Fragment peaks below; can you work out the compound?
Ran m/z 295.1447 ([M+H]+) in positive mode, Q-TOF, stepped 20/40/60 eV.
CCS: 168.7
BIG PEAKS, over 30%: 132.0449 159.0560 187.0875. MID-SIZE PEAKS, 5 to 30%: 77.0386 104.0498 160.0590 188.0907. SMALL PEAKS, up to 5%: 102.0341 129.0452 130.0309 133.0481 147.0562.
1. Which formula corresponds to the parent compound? C18H18N2O2
2. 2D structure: Cc1cccc(OCCCn2ncc3ccccc3c2=O)c1
